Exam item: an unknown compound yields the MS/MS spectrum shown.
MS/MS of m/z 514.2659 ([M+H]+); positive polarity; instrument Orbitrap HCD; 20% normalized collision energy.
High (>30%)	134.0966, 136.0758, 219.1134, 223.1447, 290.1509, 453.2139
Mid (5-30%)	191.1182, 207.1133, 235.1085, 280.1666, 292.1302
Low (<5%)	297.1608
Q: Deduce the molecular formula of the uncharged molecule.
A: C26H35N5O6
Q: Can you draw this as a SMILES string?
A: CC(NC(=O)C(N)Cc1ccc(O)cc1)C(=O)NCC(=O)N(C)C(Cc1ccccc1)C(=O)NCCO
Q: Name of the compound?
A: DAMGO
